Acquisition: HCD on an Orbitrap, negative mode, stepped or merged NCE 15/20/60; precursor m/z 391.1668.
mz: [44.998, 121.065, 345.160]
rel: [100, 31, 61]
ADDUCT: [M+HCOO]-
FORMULA: C22H22N2O2
FRAGMENTS: 345.160 C22H21N2O2-, 121.065 C8H9O-
RDBE: 13
SMILES: Cc1ccc(OCc2ccc(C(=O)NCc3cccnc3)cc2)cc1C
